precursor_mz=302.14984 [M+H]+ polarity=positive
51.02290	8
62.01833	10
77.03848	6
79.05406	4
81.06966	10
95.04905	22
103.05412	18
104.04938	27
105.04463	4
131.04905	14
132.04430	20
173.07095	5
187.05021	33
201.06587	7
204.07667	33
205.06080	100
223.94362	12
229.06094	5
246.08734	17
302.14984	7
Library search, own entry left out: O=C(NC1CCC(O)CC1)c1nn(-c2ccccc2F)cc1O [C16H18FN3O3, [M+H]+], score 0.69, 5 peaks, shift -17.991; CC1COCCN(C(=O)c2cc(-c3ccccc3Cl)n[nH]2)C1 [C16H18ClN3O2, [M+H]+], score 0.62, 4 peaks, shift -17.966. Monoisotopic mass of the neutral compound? 301.1426. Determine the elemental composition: C16H19N3O3. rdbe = 9. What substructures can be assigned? amide; phenol; benzene ring; pyrazole. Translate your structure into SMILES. CC1(C)CC(NC(=O)c2cc(-c3ccccc3O)n[nH]2)CO1. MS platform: Orbitrap ID-X, MSn scans merged into one pseudo-MS2. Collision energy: merged NCE 20/30/40/60.
